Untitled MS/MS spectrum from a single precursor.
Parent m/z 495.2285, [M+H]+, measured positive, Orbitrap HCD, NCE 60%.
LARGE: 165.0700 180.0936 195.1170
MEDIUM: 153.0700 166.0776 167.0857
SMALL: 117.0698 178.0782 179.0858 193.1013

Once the [M+H]+ adduct is accounted for, M = 495.2285 - 1.0073 = 494.2212 Da.
Accurate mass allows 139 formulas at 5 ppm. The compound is C31H30N2O4 (+1.3 ppm, 18 rings plus double bonds).
Fragments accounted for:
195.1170 C15H15+, loss of C16H16N2O4
193.1013 C15H13+, loss of C16H18N2O4
180.0936 C14H12+, loss of C17H19N2O4
179.0858 C14H11+, loss of C17H20N2O4
178.0782 C14H10+, loss of C17H21N2O4
117.0698 C9H9+, loss of C22H22N2O4
Product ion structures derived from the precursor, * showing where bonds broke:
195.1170 *C(c1ccccc1)c1ccc(C)cc1C
193.1013 *C(c1ccccc1)c1ccc(C)cc1C
117.0698 *C(*)c1ccc(C)cc1C
The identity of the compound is Cc1ccc(C(NC(=O)Cc2ccc3oc(C(O)c4c(C)noc4C)cc3c2)c2ccccc2)c(C)c1, formula C31H30N2O4.
